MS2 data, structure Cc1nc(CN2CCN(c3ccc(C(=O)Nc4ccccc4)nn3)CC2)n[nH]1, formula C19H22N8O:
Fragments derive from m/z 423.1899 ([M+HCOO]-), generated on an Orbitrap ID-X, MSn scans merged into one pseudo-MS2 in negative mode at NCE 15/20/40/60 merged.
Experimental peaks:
#Ion m/z  Abund  ion
377.184  1.00  C19H21N8O-
282.136  0.54  C15H16N5O-
213.078  0.16  C11H9N4O-
95.049  0.09  C4H5N3-
94.041  0.08  C4H4N3-
180.125  0.07  C8H14N5-
137.083  0.06  C6H9N4-
163.099  0.05  C8H11N4-
